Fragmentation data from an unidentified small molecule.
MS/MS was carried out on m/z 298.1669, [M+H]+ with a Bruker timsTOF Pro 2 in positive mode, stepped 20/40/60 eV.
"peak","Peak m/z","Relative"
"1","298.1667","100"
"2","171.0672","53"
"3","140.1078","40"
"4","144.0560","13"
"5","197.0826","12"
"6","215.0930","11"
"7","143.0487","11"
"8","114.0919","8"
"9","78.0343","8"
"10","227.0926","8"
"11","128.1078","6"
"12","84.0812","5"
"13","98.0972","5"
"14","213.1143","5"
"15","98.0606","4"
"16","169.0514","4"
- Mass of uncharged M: 297.1590
- Annotate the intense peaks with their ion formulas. 215.0930 C11H11N4O+; 197.0826 C11H9N4+; 171.0672 C9H7N4+; 144.0560 C8H6N3+; 140.1078 C8H14NO+
- Formula: C16H19N5O
- Identify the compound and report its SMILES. N#Cc1c(NCC2CN(C3CC3)CCO2)nc2ccccn12
